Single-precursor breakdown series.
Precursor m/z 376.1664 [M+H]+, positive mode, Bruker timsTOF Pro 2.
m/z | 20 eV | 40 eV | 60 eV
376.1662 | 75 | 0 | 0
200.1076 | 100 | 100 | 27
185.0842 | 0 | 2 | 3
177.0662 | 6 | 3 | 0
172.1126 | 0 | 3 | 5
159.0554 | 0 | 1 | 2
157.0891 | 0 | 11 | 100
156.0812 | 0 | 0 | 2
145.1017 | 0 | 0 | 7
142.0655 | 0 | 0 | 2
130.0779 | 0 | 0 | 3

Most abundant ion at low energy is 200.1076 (C13H14NO+); at high energy it is 157.0891 (C11H11N+).
Q: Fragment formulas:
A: 200.1076 C13H14NO+, 157.0891 C11H11N+
Q: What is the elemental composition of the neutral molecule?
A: C22H21N3O3
Q: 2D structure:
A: CC(C)(C)c1ccc2cc(C(=O)OCc3cc(=O)n4ccccc4n3)[nH]c2c1
Q: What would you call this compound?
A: {4-oxo-4H-pyrido[1,2-a]pyrimidin-2-yl}methyl 6-tert-butyl-1H-indole-2-carboxylate
